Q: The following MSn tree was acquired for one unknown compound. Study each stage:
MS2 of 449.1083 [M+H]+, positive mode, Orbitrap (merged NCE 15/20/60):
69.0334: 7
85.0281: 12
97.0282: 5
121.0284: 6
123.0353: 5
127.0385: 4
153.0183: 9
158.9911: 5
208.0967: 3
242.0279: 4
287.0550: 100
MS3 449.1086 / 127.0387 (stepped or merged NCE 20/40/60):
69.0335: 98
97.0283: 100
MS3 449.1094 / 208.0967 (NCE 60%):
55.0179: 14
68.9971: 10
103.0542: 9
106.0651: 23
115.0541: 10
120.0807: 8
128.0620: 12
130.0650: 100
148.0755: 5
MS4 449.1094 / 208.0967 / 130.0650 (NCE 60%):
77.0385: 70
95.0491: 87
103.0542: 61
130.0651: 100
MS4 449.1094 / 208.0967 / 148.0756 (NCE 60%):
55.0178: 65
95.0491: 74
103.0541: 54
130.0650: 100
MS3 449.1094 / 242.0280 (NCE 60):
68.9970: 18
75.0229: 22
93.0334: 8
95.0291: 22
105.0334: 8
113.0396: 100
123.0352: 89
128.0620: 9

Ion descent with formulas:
C21H21O11+, minus C15H14O8 gives C6H7O3+
What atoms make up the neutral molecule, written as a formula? C21H20O11. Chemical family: Phenylpropanoids and polyketides > Flavonoids > Flavonoid glycosides. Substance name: Astragalin. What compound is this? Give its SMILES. O=c1c(OC2OC(CO)C(O)C(O)C2O)c(-c2ccc(O)cc2)oc2cc(O)cc(O)c12.
